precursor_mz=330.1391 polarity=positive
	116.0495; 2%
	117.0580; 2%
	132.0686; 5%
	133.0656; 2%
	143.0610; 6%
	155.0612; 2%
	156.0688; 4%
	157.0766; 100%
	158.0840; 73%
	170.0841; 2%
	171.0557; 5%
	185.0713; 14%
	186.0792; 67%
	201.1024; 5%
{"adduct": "[M+H]+", "neutral_mass": "329.1310", "formula": "C16H19N5OS", "smiles": "CCc1nsc(NC(c2cccc(OC)c2)c2nccn2C)n1", "instrument": "Bruker timsTOF Pro 2", "collision_energy": "60 eV", "ccs": "177.7"}
